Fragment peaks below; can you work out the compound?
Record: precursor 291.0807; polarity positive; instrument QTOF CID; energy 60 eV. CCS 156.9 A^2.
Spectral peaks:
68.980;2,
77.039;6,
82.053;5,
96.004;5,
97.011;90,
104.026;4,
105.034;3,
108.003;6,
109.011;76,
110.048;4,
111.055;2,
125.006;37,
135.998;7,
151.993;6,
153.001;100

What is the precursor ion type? [M+H]+
Diagnostic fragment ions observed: 77.039 = phenyl
Proposed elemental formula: C14H14N2O3S
Total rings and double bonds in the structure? 9
Translate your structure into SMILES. CCS(=O)c1ccccc1C(=O)Nc1ncccc1O
